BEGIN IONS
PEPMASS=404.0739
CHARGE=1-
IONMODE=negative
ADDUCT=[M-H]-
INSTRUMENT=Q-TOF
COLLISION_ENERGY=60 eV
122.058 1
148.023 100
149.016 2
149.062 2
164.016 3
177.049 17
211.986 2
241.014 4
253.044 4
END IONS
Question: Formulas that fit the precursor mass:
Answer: C9H16F5N3O9 (+1.2 ppm), C18H19N3O4S2 (-1.3 ppm), C16H13ClF5N5 (+7.9 ppm); 200 CHNOPSFCl formulas within 10 ppm
Question: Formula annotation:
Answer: C18H19N3O4S2
Question: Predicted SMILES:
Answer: COc1cccc(NC(=O)CN(C)S(=O)(=O)c2ccc3nc(C)sc3c2)c1
Question: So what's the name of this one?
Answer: N-(3-methoxyphenyl)-2-(N-methyl-2-methyl-1,3-benzothiazole-6-sulfonamido)acetamide
